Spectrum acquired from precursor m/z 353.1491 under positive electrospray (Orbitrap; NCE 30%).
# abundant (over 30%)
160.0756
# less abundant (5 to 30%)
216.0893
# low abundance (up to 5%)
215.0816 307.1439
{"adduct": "[M+H]+", "formula": "C20H20N2O4", "rdbe": "12", "groups": "carboxylic acid; amide; methoxy; benzene ring; indole", "smiles": "C(Cc1ccccc1)(NC(=O)Cn1ccc2cc(OC)ccc21)C(=O)O", "name": "(2S)-2-))2-(5-methoxyindol-1-yl)acetyl(amino(-3-phenylpropanoic acid"}
